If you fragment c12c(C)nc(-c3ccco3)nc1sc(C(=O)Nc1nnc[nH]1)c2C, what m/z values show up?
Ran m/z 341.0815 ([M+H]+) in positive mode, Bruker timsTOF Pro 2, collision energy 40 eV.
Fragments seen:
Large | 203.0642, 229.0435, 231.0597, 257.0392
Medium | 136.0227, 188.0411, 201.0490, 202.0566
